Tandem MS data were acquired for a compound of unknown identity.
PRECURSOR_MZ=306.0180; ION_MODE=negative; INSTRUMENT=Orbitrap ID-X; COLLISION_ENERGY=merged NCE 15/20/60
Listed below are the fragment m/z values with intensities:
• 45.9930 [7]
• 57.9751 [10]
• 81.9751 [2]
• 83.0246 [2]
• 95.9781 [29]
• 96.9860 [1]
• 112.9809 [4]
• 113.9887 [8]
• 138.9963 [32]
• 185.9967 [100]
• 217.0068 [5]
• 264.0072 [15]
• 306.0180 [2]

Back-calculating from [M-H]-, 306.0180 + 1.0073 yields a neutral mass of 307.0253 Da.
Even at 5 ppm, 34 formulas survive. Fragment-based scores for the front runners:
C7H9F4N3O4S +0.9 ppm, 100%
C12H9N3O5S -3.3 ppm, 100%
C10H8F3N3O3S +4.7 ppm, 100%
Tie-break: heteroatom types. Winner C12H9N3O5S (-3.3 ppm, RDBE 10); runner-up C7H9F4N3O4S needs more element kinds.
Candidate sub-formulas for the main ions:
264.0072 C10H6N3O4S-, loss of ketene (C2H2O)
217.0068 C10H5N2O2S-, loss of C2H3NO3
113.9887 C3H2N2OS-, loss of C9H6NO4
112.9809 C3HN2OS-, loss of C9H7NO4
95.9781 C3N2S-, loss of C9H8NO5
45.9930 NO2-, loss of C12H8N2O3S
Substructures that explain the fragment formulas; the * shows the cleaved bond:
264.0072 *Oc1ccccc1C(=O)Nc1ncc([N+](=O)[O-])s1
217.0068 *Oc1ccccc1C(=O)Nc1ncc(*)s1
113.9887 *c1ncc([N+](*)=O)s1
112.9809 *c1ncc([N+](*)=O)s1
The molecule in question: Nitazoxanide (C12H9N3O5S), SMILES CC(=O)Oc1ccccc1C(=O)Nc1ncc([N+](=O)[O-])s1.
